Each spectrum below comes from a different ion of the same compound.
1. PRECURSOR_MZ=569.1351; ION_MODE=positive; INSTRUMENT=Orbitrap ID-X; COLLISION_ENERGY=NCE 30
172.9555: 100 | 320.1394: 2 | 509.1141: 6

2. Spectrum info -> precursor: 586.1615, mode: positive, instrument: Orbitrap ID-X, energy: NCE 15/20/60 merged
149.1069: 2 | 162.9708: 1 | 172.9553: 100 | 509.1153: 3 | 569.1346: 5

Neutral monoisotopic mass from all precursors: 568.1278 from 569.1351 as [M+H]+, 568.1277 from 586.1615 as [M+NH4]+.
Anyone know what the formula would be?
C28H26Cl2N4O5
Fragment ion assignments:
from the [M+NH4]+ precursor, 569.1346 C28H27Cl2N4O5+, 509.1153 C26H23Cl2N4O3+, 172.9553 C7H3Cl2O+
Which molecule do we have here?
Carotegrast methyl
Translate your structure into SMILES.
COC(=O)C(Cc1ccc(-n2c(=O)c3cc(N(C)C)ccc3n(C)c2=O)cc1)NC(=O)c1c(Cl)cccc1Cl
